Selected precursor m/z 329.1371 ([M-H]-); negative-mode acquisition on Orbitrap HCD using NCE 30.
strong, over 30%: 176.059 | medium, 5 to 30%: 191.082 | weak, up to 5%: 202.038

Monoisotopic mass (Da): 330.1440. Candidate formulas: C15H23F5S (+0.9 ppm), C15H18N6O3 (+1.0 ppm), C8H24ClN8O2P (-1.4 ppm); 27 CHNOPSFCl formulas within 5 ppm. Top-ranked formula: C15H18N6O3. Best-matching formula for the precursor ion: C15H17N6O3-. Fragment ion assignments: 191.082 C10H11N2O2-. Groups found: lactam; methoxy; urea; benzene ring. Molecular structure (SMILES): C(=O)(NCc1cnn(C)n1)Nc1cc2c(cc1OC)CCC(=O)N2.
